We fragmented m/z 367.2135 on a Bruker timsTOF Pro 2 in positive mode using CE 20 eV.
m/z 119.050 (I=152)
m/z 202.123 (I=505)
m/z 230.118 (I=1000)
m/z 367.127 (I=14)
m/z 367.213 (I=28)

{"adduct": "[M+H]+", "formula": "C21H26N4O2", "fragments": "230.118 C14H16NO2+; 202.123 C13H16NO+; 119.050 C8H7O+", "smiles": "Cc1cc(CNC(=O)C2CCCCN2C(=O)c2ccccc2C)nc(C)n1", "name": "N-[(2,6-dimethylpyrimidin-4-yl)methyl]-1-(2-methylbenzoyl)piperidine-2-carboxamide"}
